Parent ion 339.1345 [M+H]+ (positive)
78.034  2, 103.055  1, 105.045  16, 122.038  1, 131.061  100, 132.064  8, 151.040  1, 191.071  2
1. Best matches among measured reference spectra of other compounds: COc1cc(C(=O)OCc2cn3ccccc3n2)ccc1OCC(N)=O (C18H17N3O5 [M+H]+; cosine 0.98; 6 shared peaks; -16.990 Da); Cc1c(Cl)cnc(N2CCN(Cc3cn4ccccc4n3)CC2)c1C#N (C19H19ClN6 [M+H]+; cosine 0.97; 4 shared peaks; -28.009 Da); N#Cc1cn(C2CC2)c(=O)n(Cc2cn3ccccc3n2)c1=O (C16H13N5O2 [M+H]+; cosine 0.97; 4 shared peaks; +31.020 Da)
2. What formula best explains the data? C19H18N2O4
3. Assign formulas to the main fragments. 131.061 C8H7N2+
4. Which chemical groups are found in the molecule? ester; methoxy; benzene ring; pyridine; imidazole
5. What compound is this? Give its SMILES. C=CCOc1ccc(C(=O)OCc2cn3ccccc3n2)cc1OC
6. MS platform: Bruker timsTOF Pro 2
7. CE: 40 eV
8. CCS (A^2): 188.9
